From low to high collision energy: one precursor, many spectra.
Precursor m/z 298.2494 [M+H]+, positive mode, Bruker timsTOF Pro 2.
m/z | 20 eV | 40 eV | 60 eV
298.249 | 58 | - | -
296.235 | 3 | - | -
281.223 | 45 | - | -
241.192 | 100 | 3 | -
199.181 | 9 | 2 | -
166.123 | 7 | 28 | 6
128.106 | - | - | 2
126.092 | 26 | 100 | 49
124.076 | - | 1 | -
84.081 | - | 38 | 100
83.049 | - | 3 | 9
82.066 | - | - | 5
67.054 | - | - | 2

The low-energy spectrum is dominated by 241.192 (C13H25N2O2+), the high-energy spectrum by 84.081 (C5H10N+).
Question: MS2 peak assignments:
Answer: 281.223 C16H29N2O2+; 241.192 C13H25N2O2+; 166.123 C10H16NO+; 126.092 C7H12NO+; 84.081 C5H10N+
Question: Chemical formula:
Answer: C16H31N3O2
Question: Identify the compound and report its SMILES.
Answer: CC1CN(CC2CCCN2C(=O)CC(C)(C)N)CC(C)O1
Question: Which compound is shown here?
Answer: 3-amino-1-{2-[(2,6-dimethylmorpholin-4-yl)methyl]pyrrolidin-1-yl}-3-methylbutan-1-one
